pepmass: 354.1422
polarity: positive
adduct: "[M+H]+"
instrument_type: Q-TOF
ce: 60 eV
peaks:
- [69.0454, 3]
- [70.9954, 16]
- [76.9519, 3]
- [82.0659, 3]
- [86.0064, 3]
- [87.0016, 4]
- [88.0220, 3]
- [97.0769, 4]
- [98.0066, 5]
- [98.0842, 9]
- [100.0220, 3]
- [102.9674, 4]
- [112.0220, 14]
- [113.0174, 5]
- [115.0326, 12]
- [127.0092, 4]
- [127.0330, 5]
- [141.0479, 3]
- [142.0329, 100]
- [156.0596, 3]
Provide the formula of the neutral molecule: C15H23N5OS2. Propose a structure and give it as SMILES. O(C)Cc1nc(CN2CCCN(c3nc(CC)ns3)CC2)cs1.
